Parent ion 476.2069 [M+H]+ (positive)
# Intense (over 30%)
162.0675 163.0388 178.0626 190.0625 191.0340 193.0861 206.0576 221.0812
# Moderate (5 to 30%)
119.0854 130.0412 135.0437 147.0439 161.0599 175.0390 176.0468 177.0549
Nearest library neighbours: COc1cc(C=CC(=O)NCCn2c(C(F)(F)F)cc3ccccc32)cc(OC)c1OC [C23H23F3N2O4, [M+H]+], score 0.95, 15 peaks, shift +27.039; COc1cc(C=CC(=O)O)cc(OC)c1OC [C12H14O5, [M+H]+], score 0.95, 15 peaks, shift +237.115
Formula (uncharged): C28H29NO6
Peak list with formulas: 221.0812 C12H13O4+, 206.0576 C11H10O4+, 193.0861 C11H13O3+, 190.0625 C11H10O3+, 178.0626 C10H10O3+, 163.0388 C9H7O3+, 162.0675 C10H10O2+, 147.0439 C9H7O2+
Marker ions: 177.0549 = feruloyl acylium; 163.0388 = caffeoyl acylium; 147.0439 = coumaroyl acylium
Compute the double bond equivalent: 15
Inferred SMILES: COc1cc(C=Cc2ccc(NC(=O)C=Cc3cc(OC)c(OC)c(OC)c3)cc2)cc(OC)c1
Identify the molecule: STAT3-IN-1
Instrument: Orbitrap ID-X
CE: NCE 60
